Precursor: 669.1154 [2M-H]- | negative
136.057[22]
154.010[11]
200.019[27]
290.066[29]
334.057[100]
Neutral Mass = 335.0628
Formula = C16H14FNO4S
Smiles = c1c(F)ccc2c1N(S(=O)(=O)c1ccc(C)c(C(=O)O)c1)CC2
Name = 5-[(6-fluoro-2,3-dihydro-1H-indol-1-yl)sulfonyl]-2-methylbenzoic acid
Instrument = Bruker timsTOF Pro 2
Collision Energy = stepped 20/40/60 eV
Ccs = 230.8
